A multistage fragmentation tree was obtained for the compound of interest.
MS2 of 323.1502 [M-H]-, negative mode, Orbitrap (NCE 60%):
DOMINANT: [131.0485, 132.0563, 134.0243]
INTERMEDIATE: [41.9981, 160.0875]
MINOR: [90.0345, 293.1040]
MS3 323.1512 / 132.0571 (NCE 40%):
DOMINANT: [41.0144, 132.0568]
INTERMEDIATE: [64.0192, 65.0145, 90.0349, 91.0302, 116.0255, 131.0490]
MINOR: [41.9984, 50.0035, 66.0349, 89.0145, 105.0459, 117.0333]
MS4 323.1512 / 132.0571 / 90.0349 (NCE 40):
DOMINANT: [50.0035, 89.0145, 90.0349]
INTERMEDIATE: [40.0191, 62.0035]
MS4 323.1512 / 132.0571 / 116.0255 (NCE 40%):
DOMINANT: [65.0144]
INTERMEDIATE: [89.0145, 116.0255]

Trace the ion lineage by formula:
C18H19N4O2-, minus C11H13NO2 gives C7H6N3-, minus CH2N2 gives C6H4N-
C18H19N4O2-, minus C11H13NO2 gives C7H6N3-, minus CH4 gives C6H2N3-
From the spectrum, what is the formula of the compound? C18H20N4O2
Structure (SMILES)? CCOc1cccc(NC(=O)c2cc3cnn(CC)c3nc2C)c1
